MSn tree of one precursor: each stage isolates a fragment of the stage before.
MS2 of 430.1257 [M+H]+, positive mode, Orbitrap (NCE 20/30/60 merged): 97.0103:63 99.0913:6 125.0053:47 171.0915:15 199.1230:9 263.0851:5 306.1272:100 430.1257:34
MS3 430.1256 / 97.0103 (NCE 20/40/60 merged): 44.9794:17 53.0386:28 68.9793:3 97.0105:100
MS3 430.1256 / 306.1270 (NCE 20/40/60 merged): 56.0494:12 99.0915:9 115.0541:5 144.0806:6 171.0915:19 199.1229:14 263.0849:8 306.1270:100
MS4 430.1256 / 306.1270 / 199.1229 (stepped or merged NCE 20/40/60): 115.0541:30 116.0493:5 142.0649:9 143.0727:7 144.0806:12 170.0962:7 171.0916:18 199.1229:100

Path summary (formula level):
C21H24N3O3S2+, minus C16H19N3O3S gives C5H5S+
C21H24N3O3S2+, minus C6H4OS gives C15H20N3O2S+, minus C2H5NO2S gives C13H15N2+
Question: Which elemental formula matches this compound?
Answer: C21H23N3O3S2
Question: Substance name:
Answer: 1-[4-(4-METHYL-1,1-DIOXIDO-5-PHENYL-3-ISOTHIAZOLYL)-1,4-DIAZEPAN-1-YL]-2-(2-THIENYL)ETHANONE
Question: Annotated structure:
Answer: CC1=C(c2ccccc2)S(=O)(=O)N=C1N1CCCN(C(=O)Cc2cccs2)CC1
